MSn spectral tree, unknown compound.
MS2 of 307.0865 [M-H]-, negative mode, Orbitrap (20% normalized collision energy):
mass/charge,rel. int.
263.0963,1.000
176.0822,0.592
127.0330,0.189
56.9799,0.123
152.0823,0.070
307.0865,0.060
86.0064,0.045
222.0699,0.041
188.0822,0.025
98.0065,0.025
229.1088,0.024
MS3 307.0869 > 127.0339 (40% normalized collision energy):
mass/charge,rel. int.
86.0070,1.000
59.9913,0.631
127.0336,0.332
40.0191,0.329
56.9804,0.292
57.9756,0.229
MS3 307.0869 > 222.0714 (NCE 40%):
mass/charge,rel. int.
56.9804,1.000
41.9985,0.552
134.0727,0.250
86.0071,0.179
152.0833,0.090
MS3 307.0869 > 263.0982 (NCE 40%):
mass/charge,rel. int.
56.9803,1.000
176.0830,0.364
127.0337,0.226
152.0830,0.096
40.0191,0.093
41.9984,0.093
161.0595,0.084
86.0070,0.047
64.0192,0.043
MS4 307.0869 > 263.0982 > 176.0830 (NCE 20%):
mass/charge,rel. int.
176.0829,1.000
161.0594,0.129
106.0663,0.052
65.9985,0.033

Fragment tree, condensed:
C13H15N4O3S- -(C8H8N2O3)-> C5H7N2S-
C13H15N4O3S- -(CO2)-> C12H15N4OS-
Q: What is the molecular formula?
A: C13H16N4O3S
Q: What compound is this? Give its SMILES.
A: Cc1nn(C)c(C)c1C(=O)NCCc1nc(C(=O)O)cs1
